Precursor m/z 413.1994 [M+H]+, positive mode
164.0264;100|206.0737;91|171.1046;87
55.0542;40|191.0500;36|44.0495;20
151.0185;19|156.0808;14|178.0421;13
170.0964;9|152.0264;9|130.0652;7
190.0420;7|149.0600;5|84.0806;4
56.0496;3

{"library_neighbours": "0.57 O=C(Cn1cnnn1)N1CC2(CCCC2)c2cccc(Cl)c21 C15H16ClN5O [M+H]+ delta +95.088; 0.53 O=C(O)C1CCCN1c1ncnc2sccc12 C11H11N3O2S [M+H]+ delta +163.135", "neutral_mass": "412.1918", "formula": "C24H29ClN2O2", "fragments": "206.0737 C12H13ClN+, 171.1046 C12H13N+, 164.0264 C9H7ClN+, 55.0542 C4H7+, 44.0495 C2H6N+", "smiles": "CC(C)(Cc1c[nH]c2ccc(Cl)cc12)NCCOc1ccccc1OCC1CC1", "instrument": "Orbitrap ID-X", "collision_energy": "60% (normalized)"}
